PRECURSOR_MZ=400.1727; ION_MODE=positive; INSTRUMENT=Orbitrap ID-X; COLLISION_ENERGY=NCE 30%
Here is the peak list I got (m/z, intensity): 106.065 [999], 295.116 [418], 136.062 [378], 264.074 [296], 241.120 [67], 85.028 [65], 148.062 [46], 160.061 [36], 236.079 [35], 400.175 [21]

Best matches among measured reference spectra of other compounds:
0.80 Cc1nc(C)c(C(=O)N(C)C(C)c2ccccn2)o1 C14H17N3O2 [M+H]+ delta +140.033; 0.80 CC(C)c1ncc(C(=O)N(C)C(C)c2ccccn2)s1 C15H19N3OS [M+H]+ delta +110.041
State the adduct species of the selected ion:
[M+H]+
Monoisotopic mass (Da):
399.1655
Formula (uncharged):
C18H21N7O4
Precursor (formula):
C18H22N7O4+
Class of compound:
Nucleosides, nucleotides, and analogues / Purine nucleosides
SMILES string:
CNC(=O)C1OC(n2cnc3c(NCc4ccc(N)cc4)ncnc32)C(O)C1O
Name:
Ab-meca
